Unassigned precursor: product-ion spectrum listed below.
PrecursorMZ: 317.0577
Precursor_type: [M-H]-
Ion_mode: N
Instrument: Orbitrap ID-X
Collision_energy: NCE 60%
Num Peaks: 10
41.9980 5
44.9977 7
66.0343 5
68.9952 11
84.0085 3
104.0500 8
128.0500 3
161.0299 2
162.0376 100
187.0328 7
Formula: C13H13F3N2O2S
Smiles: Cc1ccc(-c2c[nH]cc2C(=O)NCC(O)C(F)(F)F)s1
